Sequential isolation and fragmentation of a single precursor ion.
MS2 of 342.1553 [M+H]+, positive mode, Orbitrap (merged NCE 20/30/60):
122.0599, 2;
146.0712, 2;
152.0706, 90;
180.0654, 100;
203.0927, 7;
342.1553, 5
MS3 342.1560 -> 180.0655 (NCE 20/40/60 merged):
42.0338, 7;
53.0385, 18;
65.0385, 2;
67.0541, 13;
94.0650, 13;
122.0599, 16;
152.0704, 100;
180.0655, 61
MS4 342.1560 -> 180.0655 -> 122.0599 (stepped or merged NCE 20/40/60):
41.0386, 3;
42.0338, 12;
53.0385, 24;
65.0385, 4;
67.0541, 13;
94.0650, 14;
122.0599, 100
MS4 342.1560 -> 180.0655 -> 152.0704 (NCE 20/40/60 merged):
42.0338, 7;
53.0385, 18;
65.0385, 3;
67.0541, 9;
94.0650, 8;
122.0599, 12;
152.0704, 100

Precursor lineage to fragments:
C17H20N5O3+ -(C8H10N4)-> C9H10NO3+ -(C2H2O2)-> C7H8NO+
C17H20N5O3+ -(C8H10N4)-> C9H10NO3+ -(CO)-> C8H10NO2+
Deduce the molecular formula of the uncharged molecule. C17H19N5O3. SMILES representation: COc1cn(CC(=O)NCCc2nnc3ccccn23)c(C)cc1=O.
